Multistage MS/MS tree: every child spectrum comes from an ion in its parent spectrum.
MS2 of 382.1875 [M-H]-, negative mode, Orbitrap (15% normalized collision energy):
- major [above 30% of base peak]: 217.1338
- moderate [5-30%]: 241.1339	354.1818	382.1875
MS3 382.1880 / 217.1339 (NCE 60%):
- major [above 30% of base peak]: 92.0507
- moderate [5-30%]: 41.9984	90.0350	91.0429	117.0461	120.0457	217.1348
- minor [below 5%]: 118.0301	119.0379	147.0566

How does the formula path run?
C20H24N5O3-, minus C7H7N3O2 gives C13H17N2O-
Formula: C20H25N5O3
Smiles: O=C(Nc1ccc(C(=O)N2CCCCCC2)cc1)c1cn(C2CCOC2)nn1
